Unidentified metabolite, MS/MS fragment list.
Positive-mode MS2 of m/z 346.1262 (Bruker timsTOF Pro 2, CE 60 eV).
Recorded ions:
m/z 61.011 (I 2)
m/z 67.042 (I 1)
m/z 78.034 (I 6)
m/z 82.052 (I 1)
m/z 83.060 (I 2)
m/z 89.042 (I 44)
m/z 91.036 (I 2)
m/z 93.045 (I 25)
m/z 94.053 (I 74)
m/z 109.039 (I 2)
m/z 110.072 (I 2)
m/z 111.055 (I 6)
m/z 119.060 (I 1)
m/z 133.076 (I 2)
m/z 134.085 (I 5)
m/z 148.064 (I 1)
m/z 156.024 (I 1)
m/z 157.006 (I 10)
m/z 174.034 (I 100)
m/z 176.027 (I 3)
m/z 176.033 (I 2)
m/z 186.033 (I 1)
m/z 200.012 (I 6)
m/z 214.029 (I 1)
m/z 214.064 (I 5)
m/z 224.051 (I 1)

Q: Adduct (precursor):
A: [M+H]+
Q: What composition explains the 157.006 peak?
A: C5H5N2O2S+
Q: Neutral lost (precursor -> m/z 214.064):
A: C6H12OS
Q: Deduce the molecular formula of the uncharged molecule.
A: C14H23N3O3S2
Q: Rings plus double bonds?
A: 5
Q: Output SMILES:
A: CC(C)(C)NS(=O)(=O)c1ccc(NC(=O)C(CC)SC)nc1
Q: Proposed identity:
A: N-[5-(tert-butylsulfamoyl)pyridin-2-yl]-2-(methylsulfanyl)butanamide
